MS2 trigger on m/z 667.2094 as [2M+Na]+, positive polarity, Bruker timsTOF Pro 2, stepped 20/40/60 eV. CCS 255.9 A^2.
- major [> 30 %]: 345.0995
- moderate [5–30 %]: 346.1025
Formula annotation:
C14H18N4O3S
